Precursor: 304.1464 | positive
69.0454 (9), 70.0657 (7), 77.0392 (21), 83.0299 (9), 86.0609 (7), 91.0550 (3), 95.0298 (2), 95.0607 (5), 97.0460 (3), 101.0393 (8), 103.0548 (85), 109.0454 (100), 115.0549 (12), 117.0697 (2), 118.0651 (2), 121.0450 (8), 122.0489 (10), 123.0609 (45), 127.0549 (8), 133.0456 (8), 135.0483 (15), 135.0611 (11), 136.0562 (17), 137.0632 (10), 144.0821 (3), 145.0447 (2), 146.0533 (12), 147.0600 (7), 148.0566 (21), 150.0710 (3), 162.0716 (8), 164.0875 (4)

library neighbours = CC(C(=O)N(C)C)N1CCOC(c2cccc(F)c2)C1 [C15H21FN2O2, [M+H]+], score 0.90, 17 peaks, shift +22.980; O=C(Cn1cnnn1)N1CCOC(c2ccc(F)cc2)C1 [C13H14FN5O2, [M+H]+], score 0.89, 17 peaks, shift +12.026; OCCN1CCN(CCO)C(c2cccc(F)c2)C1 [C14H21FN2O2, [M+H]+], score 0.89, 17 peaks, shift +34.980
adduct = [M+H]+
formula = C16H18FN3O2
smiles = CC(C(=O)N1CCOC(c2ccc(F)cc2)C1)n1ccnc1
instrument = Bruker timsTOF Pro 2
collision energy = 60 eV
ccs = 175.5
